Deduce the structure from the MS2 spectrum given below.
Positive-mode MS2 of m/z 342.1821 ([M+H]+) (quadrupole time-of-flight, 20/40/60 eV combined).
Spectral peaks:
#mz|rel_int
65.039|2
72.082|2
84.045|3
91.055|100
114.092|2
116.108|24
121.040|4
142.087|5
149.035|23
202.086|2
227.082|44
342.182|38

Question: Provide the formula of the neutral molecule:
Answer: C19H23N3O3
Question: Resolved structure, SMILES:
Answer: CC1CN(C(=O)Nc2ccnc(OCc3ccccc3)c2)CCCO1
